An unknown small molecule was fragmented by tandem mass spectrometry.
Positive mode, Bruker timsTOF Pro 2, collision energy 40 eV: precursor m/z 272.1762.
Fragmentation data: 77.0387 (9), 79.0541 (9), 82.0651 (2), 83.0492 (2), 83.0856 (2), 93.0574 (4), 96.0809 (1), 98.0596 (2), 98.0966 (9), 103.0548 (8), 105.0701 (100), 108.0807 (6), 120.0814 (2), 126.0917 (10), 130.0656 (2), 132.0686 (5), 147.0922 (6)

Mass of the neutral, [M+H]+ basis: 272.1762 - 1.0073 = 271.1689 Da
Accurate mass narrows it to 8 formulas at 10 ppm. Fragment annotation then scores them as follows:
C16H21N3O +1.7 ppm, 100%
C13H22FN3O2 -2.5 ppm, 88%
C14H26NO2P -4.4 ppm, 88%
C15H26ClNO -5.0 ppm, 26%
C9H18FN9 +7.4 ppm, 93%
C16H21N3O was retained as the molecular formula: +1.7 ppm, RDBE 8, best fragment agreement.
Working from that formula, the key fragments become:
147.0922 C9H11N2+, loss of C7H11NO
132.0686 C8H8N2+, loss of C8H14NO
105.0701 C8H9+, loss of C8H13N3O
103.0548 C8H7+, loss of C8H15N3O
98.0966 C6H12N+, loss of C10H10N2O
79.0541 C6H7+, loss of C10H15N3O
77.0387 C6H5+, loss of C10H17N3O; phenyl
Suggested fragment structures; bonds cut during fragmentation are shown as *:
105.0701 *Cc1ccccc1C
103.0548 *Cc1ccccc1C
98.0966 *C1CCNC(C)C1
79.0541 *c1ccccc1*
Hence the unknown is Cc1ccccc1Cc1noc(C2CCNC(C)C2)n1, corresponding to C16H21N3O.
